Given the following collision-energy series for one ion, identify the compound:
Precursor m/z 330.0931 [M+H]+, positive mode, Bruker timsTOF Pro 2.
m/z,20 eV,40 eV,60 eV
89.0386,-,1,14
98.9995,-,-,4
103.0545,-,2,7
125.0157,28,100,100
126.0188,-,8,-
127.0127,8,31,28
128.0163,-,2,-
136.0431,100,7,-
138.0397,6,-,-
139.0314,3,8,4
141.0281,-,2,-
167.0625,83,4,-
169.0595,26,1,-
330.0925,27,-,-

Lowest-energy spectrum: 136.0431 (C4H10NO2S+) on top. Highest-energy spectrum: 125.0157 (C7H6Cl+) on top.
{"formula": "C15H20ClNO3S", "smiles": "CC(C)C(C(=O)N1CC(S(C)(=O)=O)C1)c1cccc(Cl)c1", "name": "2-(3-chlorophenyl)-1-(3-methanesulfonylazetidin-1-yl)-3-methylbutan-1-one"}
